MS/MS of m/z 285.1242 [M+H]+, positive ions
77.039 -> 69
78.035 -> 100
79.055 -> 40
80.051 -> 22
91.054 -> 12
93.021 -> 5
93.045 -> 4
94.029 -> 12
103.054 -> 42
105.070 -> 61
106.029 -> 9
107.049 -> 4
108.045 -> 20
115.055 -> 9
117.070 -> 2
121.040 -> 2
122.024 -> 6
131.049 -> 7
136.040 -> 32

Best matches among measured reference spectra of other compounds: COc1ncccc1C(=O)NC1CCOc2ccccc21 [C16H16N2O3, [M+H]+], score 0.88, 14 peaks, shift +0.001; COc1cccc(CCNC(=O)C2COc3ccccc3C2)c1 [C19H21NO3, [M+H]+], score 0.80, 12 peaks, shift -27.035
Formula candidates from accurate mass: C8H18ClFN6O2 (+1.9 ppm), C16H16N2O3 (+2.9 ppm), C8H21ClN6OS (-5.9 ppm); 31 CHNOPSFCl formulas within 10 ppm
Formula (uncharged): C16H16N2O3
Motif-indicating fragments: 91.054 = benzyl/tropylium, 77.039 = phenyl
Exam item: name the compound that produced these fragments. N-(3,4-dihydro-2H-1-benzopyran-3-yl)-2-methoxypyridine-3-carboxamide
SMILES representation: COc1ncccc1C(=O)NC1COc2ccccc2C1
MS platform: Bruker timsTOF Pro 2
Energy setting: 60 eV
CCS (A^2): 165.2
